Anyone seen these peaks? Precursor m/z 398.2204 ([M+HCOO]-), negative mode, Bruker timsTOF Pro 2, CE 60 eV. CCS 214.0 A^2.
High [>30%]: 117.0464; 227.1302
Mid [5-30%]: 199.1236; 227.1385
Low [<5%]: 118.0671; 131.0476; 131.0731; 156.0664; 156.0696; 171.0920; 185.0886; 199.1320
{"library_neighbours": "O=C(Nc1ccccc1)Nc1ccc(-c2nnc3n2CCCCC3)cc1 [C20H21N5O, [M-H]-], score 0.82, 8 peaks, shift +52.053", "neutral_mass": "353.2216", "formula": "C20H27N5O", "fragments": "227.1302 C13H15N4-; 199.1236 C13H15N2-; 117.0464 C7H5N2-", "smiles": "O=C(Nc1ccc(-c2nnc3n2CCCCC3)cc1)NC1CCCCC1", "name": "3-cyclohexyl-1-(4-{5H,6H,7H,8H,9H-[1,2,4]triazolo[4,3-a]azepin-3-yl}phenyl)urea"}
